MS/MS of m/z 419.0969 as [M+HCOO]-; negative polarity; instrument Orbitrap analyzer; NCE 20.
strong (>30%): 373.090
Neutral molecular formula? C18H13F3N4O2. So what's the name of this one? GNF-2. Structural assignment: NC(=O)c1cccc(-c2cc(Nc3ccc(OC(F)(F)F)cc3)ncn2)c1.
